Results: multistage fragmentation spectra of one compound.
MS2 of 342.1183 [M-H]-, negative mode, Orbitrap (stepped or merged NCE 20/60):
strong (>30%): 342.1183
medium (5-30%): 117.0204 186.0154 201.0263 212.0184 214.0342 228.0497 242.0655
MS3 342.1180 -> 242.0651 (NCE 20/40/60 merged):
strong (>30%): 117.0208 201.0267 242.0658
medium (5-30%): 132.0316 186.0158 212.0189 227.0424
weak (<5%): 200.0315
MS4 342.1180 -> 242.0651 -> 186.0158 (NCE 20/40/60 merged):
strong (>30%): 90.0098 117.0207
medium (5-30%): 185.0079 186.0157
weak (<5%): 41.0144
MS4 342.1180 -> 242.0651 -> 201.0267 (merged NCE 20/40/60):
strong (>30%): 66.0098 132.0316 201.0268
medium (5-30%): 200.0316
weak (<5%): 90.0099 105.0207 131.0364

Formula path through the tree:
C14H15F3N5O2- -(C5H8O2)-> C9H7F3N5- -(C3H6N)-> C6HF3N4-
C14H15F3N5O2- -(C5H8O2)-> C9H7F3N5- -(C3H5)-> C6H2F3N5-
formula: C14H16F3N5O2
smiles: FC(F)(F)c1nc(N2CCOC3(CCCOC3)C2)c2[nH]cnc2n1
